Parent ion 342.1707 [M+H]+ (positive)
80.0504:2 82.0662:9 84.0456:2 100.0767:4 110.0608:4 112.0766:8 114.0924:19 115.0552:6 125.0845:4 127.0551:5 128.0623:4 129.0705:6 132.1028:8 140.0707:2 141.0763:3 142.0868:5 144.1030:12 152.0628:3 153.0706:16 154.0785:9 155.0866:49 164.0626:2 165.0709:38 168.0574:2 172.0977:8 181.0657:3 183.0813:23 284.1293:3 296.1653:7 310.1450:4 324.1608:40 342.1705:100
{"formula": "C20H23NO4", "neutral_losses": "H2O (water) to 324.1608", "rdbe": "10", "smiles": "c1ccccc1-c1ccccc1OCC(=O)N1CC(OC)CC1CO", "instrument": "Bruker timsTOF Pro 2", "collision_energy": "20/40/60 eV combined", "ccs": "177.9"}
